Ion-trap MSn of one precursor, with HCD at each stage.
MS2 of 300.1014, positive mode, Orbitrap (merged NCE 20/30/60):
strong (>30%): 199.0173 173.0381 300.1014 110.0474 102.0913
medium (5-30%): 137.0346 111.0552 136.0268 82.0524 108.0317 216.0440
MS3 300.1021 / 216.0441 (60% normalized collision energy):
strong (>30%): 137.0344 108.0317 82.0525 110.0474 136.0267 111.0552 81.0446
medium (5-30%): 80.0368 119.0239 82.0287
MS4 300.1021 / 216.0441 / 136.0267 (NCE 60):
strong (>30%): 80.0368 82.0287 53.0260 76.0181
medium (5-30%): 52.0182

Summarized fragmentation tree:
C12H18N3O4S+, minus C5H8O gives C7H10N3O3S+
1. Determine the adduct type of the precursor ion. [M+H]+
2. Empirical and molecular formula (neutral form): C12H17N3O4S
3. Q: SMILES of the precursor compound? C(=O)(Nc1ccc(S(C)(=O)=O)nc1)NC1CCOCC1
